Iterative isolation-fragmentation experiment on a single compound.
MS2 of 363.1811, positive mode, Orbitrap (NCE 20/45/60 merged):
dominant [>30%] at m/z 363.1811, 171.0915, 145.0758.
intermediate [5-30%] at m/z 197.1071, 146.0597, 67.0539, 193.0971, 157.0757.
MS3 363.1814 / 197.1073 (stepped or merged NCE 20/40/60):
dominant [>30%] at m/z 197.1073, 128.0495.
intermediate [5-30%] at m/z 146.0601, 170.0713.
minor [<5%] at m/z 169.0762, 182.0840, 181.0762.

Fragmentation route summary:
C21H23N4O2+, minus C8H10N2O2 gives C13H13N2+
Q: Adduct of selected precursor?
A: [M+H]+
Q: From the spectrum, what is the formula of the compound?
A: C21H22N4O2
Q: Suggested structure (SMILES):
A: C1CN(C(=O)c2onc3c2CCCC3)CCN1c1ccc2ccccc2n1
